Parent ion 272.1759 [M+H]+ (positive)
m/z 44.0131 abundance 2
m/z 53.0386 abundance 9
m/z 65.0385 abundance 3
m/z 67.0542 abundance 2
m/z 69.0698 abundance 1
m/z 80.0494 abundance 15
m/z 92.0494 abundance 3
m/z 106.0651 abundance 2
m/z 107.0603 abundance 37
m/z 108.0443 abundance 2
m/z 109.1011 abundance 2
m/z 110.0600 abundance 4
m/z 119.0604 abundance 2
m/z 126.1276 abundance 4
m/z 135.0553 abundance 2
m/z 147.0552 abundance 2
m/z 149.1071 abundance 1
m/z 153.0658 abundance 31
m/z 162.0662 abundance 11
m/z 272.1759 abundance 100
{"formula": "C16H21N3O", "fragments": "162.0662 C8H8N3O+, 80.0494 C5H6N+, 53.0386 C4H5+", "smiles": "CC1(C)CCC(NC(=O)c2ccc3cncn3c2)CC1", "instrument": "Orbitrap ID-X, MSn scans merged into one pseudo-MS2", "collision_energy": "merged NCE 20/40/45/60"}
